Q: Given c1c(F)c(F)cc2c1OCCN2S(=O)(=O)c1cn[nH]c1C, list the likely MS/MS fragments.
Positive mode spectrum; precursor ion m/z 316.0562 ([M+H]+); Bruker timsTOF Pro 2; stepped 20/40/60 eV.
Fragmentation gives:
316.057   333 C12H12F2N3O3S+; 171.049   169; 170.042   206 C8H6F2NO+; 156.026   122 C7H4F2NO+; 147.023   999; 83.061   276 C4H7N2+; 82.053   219 C4H6N2+; 81.046   98
